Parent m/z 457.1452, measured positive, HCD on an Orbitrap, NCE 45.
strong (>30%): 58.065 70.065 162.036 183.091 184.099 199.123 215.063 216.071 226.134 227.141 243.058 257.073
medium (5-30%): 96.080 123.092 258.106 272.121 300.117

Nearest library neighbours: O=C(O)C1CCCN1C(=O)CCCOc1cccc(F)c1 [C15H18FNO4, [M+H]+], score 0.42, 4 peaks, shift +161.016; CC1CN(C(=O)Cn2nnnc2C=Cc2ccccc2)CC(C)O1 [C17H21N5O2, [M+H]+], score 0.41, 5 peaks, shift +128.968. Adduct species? [M+H]+. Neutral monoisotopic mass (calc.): 456.1387. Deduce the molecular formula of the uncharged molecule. C23H25ClN4O2S. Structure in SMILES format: COc1ccc(NC(=O)CSC2=NC3(CCN(C)CC3)N=C2c2ccccc2)cc1Cl.
